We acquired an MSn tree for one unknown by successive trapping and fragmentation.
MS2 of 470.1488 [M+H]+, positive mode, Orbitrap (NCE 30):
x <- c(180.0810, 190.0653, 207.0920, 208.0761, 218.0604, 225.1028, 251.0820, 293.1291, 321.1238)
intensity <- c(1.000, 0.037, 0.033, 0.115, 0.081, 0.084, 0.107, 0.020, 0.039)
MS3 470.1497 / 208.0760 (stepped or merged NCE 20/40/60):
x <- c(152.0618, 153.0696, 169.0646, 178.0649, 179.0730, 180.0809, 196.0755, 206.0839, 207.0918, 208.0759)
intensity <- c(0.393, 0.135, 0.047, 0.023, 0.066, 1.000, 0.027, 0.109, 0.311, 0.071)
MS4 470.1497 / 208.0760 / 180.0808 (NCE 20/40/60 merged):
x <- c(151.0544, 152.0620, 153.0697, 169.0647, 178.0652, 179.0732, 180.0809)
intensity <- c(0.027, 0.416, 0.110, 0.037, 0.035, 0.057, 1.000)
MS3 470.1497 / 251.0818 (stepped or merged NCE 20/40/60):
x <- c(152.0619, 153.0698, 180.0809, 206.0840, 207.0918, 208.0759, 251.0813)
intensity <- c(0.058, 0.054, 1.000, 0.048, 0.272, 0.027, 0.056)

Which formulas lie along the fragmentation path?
C22H21F5N3O3+, minus C8H11F5N2O2 gives C14H10NO+, minus CO gives C13H10N+
C22H21F5N3O3+, minus C7H10F5NO gives C15H11N2O2+
Give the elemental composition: C22H20F5N3O3
Report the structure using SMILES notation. CC(C)(C(=O)NCC(F)(F)C(F)(F)F)C(=O)NC1C(=O)Nc2ccccc2-c2ccccc21
